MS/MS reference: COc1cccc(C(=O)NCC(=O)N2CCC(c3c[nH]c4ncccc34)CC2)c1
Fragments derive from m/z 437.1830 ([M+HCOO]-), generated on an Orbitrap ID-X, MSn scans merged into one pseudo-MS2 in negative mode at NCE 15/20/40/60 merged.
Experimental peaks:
44.9977	14
93.0345	3	C6H5O-
131.0377	7	C8H5NO-
132.0455	3	C8H6NO-
135.0310	4
143.0615	13	C9H7N2-
146.0612	12	C9H8NO-
147.0326	3	C8H5NO2-
156.0694	3	C10H8N2-
176.0354	10	C9H6NO3-
190.0510	20	C10H8NO3-
200.1193	38	C12H14N3-
391.1775	100	C22H23N4O3-
